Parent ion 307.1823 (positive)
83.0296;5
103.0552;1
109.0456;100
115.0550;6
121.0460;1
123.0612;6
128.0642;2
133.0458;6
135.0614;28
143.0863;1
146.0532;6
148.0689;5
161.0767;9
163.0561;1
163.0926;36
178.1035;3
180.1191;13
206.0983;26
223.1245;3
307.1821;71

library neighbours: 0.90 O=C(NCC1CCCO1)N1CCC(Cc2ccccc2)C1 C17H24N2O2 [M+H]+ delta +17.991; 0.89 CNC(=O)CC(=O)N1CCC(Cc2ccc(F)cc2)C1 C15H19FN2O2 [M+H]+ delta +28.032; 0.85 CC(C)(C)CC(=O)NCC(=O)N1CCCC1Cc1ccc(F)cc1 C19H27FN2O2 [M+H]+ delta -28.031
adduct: [M+H]+
candidate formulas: C17H23FN2O2 (+2.2 ppm), C9H22N8O4 (-4.5 ppm), C12H21F3N6 (-9.7 ppm); 17 CHNOPSFCl formulas within 10 ppm
formula: C17H23FN2O2
name: 3-[(4-fluorophenyl)methyl]-N-[(oxolan-2-yl)methyl]pyrrolidine-1-carboxamide
smiles: O=C(NCC1CCCO1)N1CCC(Cc2ccc(F)cc2)C1
instrument: Bruker timsTOF Pro 2
collision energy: stepped 20/40/60 eV
ccs: 175.2
